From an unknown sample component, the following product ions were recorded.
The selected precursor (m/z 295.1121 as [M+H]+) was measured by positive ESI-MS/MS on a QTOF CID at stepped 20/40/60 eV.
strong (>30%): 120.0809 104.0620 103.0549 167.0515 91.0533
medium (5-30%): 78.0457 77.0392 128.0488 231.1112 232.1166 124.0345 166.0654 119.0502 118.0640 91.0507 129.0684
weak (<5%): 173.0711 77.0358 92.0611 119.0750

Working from [M+H]+: M = 295.1121 - 1.0073 = 294.1048 Da.
My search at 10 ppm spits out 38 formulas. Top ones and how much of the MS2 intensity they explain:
C10H17F2N4O2P -3.0 ppm, 96%
C14H18N2O3S +3.4 ppm, 96%
C8H19N6O2PS +6.9 ppm, 96%
Fragment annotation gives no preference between C14H18N2O3S and C10H17F2N4O2P; C14H18N2O3S is the formula (+3.4 ppm, RDBE 7).
Breaking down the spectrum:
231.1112 C13H15N2O2+, loss of CH4OS
167.0515 C9H11OS+, loss of C5H8N2O2
128.0488 C9H6N+, loss of C5H13NO3S
120.0809 C8H10N+, loss of C6H9NO3S
104.0620 C8H8+, loss of C6H11N2O3S
103.0549 C8H7+, loss of C6H12N2O3S
91.0533 C7H7+, loss of C7H12N2O3S; benzyl/tropylium
78.0457 C6H6+, loss of C8H13N2O3S
77.0392 C6H5+, loss of C8H14N2O3S; phenyl
Assign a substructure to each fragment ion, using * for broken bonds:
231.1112 *CC(NC(=O)C(=O)NC1CC1)c1ccccc1
167.0515 *C(CS(C)=O)c1ccccc1
120.0809 *CC(N*)c1ccccc1
104.0620 *CC(*)c1ccccc1
Structure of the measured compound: N-cyclopropyl-N'-(2-methanesulfinyl-1-phenylethyl)ethanediamide, C14H18N2O3S, CS(=O)CC(NC(=O)C(=O)NC1CC1)c1ccccc1.
